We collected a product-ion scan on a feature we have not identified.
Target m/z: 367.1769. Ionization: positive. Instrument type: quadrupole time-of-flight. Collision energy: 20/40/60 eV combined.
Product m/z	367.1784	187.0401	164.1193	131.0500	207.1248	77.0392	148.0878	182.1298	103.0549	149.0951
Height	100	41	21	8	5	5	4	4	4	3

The [M+H]+ assignment implies a neutral mass of 367.1769 - 1.0073 = 366.1696 Da.
67 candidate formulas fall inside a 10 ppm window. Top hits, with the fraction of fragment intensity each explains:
C13H22N10OS -0.7 ppm, 100%
C20H22N4O3 +1.2 ppm, 100%
C17H23FN4O4 -1.9 ppm, 100%
Candidate C20H22N4O3 preferred (+1.2 ppm, RDBE 12); candidates such as C13H22N10OS achieve the same coverage only with more heteroatom kinds.
Annotated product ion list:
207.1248 C10H15N4O+, loss of C10H8O2
187.0401 C11H7O3+, loss of C9H16N4
164.1193 C9H14N3+, loss of C11H9NO3
148.0878 C8H10N3+, loss of C12H13NO3
131.0500 C9H7O+, loss of C11H16N4O2
77.0392 C6H5+, loss of C14H18N4O3; phenyl
Our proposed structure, CC(C)c1nc2n(n1)CC(NC(=O)c1ccc(Oc3ccccc3)o1)CC2, matches the formula C20H22N4O3.
